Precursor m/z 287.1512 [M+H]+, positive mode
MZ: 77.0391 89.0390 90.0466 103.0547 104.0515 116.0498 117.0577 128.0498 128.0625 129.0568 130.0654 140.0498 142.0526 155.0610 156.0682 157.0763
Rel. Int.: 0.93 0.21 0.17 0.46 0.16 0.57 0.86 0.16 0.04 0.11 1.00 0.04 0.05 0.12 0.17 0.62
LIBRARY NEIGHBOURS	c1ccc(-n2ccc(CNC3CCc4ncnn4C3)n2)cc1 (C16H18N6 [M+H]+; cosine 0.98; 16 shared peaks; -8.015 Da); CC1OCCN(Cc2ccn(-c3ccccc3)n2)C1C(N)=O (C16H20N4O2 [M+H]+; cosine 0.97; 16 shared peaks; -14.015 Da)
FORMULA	C15H18N4O2
FRAGMENTS	157.0763 C10H9N2+; 156.0682 C10H8N2+; 155.0610 C10H7N2+; 142.0526 C9H6N2+; 140.0498 C10H6N+; 128.0498 C9H6N+; 77.0391 C6H5+
DIAGNOSTIC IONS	77.0391 = phenyl
SMILES	NC(=O)C1CN(Cc2ccn(-c3ccccc3)n2)CCO1
NAME	4-[(1-phenyl-1H-pyrazol-3-yl)methyl]morpholine-2-carboxamide
INSTRUMENT	Bruker timsTOF Pro 2
COLLISION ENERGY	60 eV
